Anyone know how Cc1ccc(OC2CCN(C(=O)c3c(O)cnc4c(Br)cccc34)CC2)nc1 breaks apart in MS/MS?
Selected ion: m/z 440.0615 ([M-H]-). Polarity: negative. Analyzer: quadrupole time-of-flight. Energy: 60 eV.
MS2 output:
tall (over 30%): 108.045 [C6H6NO-]
medium (5 to 30%): 78.919 [Br-], 221.956 [C9H5BrNO-]
short (up to 5%): 107.038 [C6H5NO-], 192.954 [C8H4BrN-], 220.949 [C9H4BrNO-], 331.008 [C15H12BrN2O2-]
